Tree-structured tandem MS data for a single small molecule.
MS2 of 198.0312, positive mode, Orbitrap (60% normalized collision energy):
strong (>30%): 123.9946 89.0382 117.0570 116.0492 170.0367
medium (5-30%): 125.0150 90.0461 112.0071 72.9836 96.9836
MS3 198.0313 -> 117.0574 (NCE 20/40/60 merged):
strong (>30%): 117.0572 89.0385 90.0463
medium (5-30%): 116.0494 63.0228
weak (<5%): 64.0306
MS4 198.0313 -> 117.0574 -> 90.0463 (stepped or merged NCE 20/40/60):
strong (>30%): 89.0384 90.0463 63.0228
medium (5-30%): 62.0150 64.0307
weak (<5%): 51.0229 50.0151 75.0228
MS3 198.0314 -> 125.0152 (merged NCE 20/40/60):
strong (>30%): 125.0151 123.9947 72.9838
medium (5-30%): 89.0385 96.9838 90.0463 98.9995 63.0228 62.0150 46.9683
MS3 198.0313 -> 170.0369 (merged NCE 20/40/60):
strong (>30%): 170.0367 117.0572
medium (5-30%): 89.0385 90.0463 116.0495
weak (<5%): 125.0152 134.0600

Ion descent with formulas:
C9H9ClNO2+ -(CH2ClO2)-> C8H7N+ -(CHN)-> C7H6+
C9H9ClNO2+ -(CO)-> C8H9ClNO+
Adduct: [M+H]+
Formula: C9H8ClNO2
Smiles: O=C(O)c1cc(C2CC2)c(Cl)cn1
